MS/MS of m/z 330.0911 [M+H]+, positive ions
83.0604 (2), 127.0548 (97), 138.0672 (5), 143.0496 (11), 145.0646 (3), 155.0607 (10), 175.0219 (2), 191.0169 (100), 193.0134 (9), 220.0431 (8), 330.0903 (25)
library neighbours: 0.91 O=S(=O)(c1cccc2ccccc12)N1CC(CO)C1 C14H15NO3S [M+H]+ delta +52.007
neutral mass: 329.0834
candidate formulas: C16H15N3O3S (+1.2 ppm), C9H9F6N7 (+4.4 ppm), C13H13F2N3O5 (+4.5 ppm), C12H21ClFNO4S (-7.8 ppm), C16H12FN3O4 (+8.0 ppm); 70 CHNOPSFCl formulas within 10 ppm
formula: C16H15N3O3S
rdbe: 11
groups: sulfonamide; benzene ring
smiles: O=S(=O)(NCc1nc(C2CC2)no1)c1cccc2ccccc12
instrument: Bruker timsTOF Pro 2
collision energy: 20 eV
ccs: 175.3
